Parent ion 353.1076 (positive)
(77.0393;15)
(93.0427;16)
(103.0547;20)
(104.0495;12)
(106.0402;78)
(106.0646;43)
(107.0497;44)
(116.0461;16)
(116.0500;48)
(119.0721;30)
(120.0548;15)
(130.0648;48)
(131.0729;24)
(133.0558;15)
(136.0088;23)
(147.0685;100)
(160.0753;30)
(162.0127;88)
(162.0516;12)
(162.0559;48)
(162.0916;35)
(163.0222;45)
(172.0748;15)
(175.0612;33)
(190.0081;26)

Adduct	[M+H]+
Formula	C18H16N4O2S
Name	8-methoxy-1-[2-(pyrimidin-2-yl)-1,3-thiazole-5-carbonyl]-1,2,3,4-tetrahydroquinoline
Smiles	c1(-c2ncccn2)ncc(C(=O)N2CCCc3cccc(OC)c32)s1
Instrument	Bruker timsTOF Pro 2
Collision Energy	60 eV
Ccs	177.9
